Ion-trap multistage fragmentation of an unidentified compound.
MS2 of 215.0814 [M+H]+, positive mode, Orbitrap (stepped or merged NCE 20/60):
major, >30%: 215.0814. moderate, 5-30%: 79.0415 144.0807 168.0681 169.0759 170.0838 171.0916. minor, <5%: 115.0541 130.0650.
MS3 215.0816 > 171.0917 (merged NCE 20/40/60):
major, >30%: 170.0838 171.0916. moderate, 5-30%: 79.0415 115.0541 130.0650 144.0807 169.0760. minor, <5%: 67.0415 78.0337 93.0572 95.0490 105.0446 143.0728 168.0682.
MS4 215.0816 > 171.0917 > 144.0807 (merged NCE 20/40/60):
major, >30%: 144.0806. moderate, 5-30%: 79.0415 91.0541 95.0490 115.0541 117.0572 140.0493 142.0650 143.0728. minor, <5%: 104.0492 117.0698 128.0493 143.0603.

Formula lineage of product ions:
C12H11N2O2+ -(CO2)-> C11H11N2+ -(CHN)-> C10H10N+
formula: C12H10N2O2
name: 3-[(pyridin-4-yl)amino]benzoic acid
smiles: n1ccc(Nc2cccc(C(=O)O)c2)cc1
